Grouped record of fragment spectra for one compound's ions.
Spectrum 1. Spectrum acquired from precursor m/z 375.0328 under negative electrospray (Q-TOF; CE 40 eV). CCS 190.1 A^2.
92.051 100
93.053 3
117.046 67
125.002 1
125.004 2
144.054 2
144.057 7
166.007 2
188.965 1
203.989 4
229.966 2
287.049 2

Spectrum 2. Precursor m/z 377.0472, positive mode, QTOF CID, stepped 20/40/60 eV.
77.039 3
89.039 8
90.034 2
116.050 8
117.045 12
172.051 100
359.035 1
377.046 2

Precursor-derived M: 376.0401 from 375.0328 as [M-H]-, 376.0399 from 377.0472 as [M+H]+.
{"formula": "C16H13ClN4O3S", "fragments": "from the [M+H]+ precursor, 172.051 C9H6N3O+", "smiles": "c1nn(-c2ccccc2)nc1C(=O)Nc1cc(S(C)(=O)=O)ccc1Cl"}
